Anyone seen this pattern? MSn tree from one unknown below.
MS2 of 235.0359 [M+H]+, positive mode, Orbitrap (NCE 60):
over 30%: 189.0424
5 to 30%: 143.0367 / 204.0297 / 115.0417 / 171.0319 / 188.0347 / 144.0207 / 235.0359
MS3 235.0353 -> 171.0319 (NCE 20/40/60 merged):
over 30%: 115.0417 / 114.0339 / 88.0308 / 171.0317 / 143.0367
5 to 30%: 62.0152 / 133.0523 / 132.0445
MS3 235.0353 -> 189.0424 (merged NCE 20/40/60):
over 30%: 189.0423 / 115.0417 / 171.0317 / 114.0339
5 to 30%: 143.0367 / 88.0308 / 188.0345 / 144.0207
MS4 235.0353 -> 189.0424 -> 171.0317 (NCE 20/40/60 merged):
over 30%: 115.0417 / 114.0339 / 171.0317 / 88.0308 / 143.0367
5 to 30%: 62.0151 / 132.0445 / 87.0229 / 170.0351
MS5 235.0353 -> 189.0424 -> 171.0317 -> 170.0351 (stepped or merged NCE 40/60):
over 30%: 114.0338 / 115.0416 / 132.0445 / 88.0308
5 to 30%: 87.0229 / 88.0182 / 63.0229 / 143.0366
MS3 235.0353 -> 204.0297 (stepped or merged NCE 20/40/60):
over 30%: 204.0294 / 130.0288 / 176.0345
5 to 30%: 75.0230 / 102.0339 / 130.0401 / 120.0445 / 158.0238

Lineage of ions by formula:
C10H7N2O5+ -(H2NO3)-> C10H5NO2+
C10H7N2O5+ -(NO2)-> C10H7NO3+ -(H2O)-> C10H5NO2+
C10H7N2O5+ -(HNO)-> C10H6NO4+
1. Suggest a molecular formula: C10H6N2O5
2. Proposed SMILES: O=C(O)c1c[nH]c2c([N+](=O)[O-])cccc2c1=O
